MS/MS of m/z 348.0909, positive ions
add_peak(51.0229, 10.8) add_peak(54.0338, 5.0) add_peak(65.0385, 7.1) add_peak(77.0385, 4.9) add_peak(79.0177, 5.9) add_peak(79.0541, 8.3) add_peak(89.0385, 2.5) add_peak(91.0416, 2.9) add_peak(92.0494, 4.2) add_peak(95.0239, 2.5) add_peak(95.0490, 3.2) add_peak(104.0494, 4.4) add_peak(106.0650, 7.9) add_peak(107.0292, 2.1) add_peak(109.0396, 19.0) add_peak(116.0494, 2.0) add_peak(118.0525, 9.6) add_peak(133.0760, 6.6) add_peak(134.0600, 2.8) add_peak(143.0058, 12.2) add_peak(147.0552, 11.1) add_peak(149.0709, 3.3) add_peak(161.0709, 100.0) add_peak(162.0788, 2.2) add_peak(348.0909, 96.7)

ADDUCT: [M+H]+
FORMULA: C17H15ClFN3O2
DIAGNOSTIC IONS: 77.0385 = phenyl
SMILES: Cn1nccc1-c1ccc(CNC(=O)Cc2c(F)cccc2Cl)o1
INSTRUMENT: Orbitrap ID-X, MSn scans merged into one pseudo-MS2
COLLISION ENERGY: stepped or merged NCE 20/40/45/60
